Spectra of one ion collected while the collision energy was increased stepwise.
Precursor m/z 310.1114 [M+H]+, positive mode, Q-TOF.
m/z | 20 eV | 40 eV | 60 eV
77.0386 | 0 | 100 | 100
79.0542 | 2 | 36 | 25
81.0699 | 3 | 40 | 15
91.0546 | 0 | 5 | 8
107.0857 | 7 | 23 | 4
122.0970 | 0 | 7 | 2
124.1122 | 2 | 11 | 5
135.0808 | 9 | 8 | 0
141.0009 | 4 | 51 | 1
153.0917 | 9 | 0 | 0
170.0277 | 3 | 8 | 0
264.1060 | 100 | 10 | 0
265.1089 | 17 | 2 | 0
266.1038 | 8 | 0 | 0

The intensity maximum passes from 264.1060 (C14H18NO2S+) at low energy to 77.0386 (C6H5+) at high energy.
1. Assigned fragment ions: 264.1060 C14H18NO2S+; 141.0009 C6H5O2S+; 124.1122 C8H14N+; 107.0857 C8H11+; 81.0699 C6H9+; 79.0542 C6H7+; 77.0386 C6H5+
2. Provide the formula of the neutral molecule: C15H19NO4S
3. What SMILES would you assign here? O=C(O)C1CC2CCCCC2N1S(=O)(=O)c1ccccc1
